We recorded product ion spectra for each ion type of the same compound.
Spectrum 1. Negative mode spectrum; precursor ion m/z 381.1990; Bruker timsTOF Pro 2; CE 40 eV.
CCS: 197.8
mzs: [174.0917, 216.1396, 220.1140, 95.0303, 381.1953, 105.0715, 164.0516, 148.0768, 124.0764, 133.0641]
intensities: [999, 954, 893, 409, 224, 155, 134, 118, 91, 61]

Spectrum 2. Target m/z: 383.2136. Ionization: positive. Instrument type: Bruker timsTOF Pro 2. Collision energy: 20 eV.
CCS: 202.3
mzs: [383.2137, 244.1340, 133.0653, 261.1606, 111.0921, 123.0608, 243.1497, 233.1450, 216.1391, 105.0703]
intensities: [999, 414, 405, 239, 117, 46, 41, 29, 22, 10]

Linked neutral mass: 382.2063 from 381.1990 as [M-H]-, 382.2063 from 383.2136 as [M+H]+
Elemental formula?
C23H27FN2O2
Label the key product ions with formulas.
from the [M-H]- precursor, 220.1140 C13H15FNO-, 216.1396 C14H18NO-, 174.0917 C11H12NO-, 105.0715 C8H9-, 95.0303 C6H4F-
What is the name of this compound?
1-(3,5-dimethylbenzoyl)-N-[1-(3-fluorophenyl)ethyl]piperidine-3-carboxamide
Structure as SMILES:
Cc1cc(C)cc(C(=O)N2CCCC(C(=O)NC(C)c3cccc(F)c3)C2)c1
